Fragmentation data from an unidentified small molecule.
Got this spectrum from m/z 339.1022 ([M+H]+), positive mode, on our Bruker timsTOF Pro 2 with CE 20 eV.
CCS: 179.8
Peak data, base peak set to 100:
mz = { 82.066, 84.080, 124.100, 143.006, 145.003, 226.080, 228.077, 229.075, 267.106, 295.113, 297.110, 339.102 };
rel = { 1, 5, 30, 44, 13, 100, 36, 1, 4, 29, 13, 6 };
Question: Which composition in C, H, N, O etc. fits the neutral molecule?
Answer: C15H16ClFN4O2
Question: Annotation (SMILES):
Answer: O=C(O)c1cn(C2CCCN(Cc3ccc(Cl)c(F)c3)C2)nn1
Question: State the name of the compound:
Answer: 1-{1-[(4-chloro-3-fluorophenyl)methyl]piperidin-3-yl}-1H-1,2,3-triazole-4-carboxylic acid
